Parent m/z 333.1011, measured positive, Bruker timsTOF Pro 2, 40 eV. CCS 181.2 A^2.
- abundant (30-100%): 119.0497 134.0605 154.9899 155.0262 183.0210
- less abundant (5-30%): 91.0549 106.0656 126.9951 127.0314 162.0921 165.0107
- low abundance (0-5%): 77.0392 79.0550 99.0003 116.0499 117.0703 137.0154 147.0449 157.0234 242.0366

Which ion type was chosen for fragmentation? [M+H]+. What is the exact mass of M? 332.0928. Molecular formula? C17H17ClN2O3. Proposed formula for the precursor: C17H18ClN2O3+. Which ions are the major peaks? 155.0262 C8H8ClO+; 154.9899 C7H4ClO2+; 134.0605 C8H8NO+. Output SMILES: CCOc1cc(Cl)ccc1C(=O)NCc1cccc(C(N)=O)c1.
